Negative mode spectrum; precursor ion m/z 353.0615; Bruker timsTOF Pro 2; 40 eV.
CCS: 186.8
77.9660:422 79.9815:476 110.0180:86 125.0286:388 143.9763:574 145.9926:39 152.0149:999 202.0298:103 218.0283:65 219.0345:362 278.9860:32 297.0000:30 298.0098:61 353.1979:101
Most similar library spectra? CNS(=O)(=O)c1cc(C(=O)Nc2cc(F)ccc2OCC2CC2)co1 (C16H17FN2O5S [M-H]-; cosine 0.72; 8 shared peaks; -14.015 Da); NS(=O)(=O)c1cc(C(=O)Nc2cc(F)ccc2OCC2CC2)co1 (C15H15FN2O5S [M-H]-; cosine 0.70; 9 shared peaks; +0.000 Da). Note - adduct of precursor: [M-H]-. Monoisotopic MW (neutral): 354.0686. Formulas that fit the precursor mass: C15H15FN2O5S (+0.6 ppm), C23H11FO3 (-1.3 ppm), C12H16F2N2O6S (-2.6 ppm), C18H14F4OS (-3.9 ppm); 134 CHNOPSFCl formulas within 10 ppm. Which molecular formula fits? C15H15FN2O5S. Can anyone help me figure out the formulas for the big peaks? 297.0000 C11H6FN2O5S-; 152.0149 C7H3FNO2-; 143.9763 C4H2NO3S-; 110.0180 C6H3FO-; 79.9815 H2NO2S-; 77.9660 NO2S-. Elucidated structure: Fc1ccc(NC(=O)c2coc(S(N)(=O)=O)c2)c(OCC2CC2)c1.
